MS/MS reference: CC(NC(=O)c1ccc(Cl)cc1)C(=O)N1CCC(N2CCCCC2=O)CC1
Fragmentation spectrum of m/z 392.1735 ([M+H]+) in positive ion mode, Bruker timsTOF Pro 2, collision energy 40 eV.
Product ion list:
{"mz": 183.150, "i": 100}(C10H19N2O+)  {"mz": 138.995, "i": 63}(C7H4ClO+)  {"mz": 84.081, "i": 42}(C5H10N+)  {"mz": 166.124, "i": 11}(C10H16NO+)  {"mz": 100.076, "i": 9}(C5H10NO+)  {"mz": 182.037, "i": 9}(C9H9ClNO+)  {"mz": 138.092, "i": 3}(C8H12NO+)  {"mz": 110.999, "i": 2}(C6H4Cl+)
